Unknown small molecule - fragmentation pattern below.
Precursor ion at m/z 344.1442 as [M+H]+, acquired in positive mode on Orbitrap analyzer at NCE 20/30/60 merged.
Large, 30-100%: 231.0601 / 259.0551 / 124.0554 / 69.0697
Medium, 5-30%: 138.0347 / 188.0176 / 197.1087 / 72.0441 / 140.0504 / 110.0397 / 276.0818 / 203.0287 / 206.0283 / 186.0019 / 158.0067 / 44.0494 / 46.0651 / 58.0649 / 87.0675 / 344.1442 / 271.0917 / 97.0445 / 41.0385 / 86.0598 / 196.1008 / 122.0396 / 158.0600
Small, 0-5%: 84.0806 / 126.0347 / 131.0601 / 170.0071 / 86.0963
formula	C15H22FN3O3S
smiles	CC1CC(NS(=O)(=O)c2cc(F)ccc2NCC(=O)N(C)C)C1
